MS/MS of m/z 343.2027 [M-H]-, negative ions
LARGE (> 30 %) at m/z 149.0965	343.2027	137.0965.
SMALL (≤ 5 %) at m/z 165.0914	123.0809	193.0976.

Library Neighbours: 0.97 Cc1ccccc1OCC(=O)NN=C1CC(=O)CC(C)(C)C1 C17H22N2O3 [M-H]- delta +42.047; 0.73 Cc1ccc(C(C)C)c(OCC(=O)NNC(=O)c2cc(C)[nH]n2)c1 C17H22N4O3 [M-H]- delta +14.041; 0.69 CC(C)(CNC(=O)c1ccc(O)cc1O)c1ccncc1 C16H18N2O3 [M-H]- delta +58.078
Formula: C20H28N2O3
Fragments: 149.0965 C10H13O-; 137.0965 C9H13O-; 123.0809 C8H11O-
Groups: amide, ketone, benzene ring
Smiles: Cc1ccc(C(C)C)c(OCC(=O)NN=C2CC(=O)CC(C)(C)C2)c1
Instrument: Orbitrap ID-X
Collision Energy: NCE 20%
